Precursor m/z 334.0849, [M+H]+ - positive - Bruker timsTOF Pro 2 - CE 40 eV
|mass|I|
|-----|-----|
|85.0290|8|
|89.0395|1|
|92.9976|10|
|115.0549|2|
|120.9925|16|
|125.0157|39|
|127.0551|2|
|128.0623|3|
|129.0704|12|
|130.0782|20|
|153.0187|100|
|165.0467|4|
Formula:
C17H16ClNO4
2D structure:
O=C(OC)c1coc(C(=O)N2CC(Cc3ccccc3Cl)C2)c1
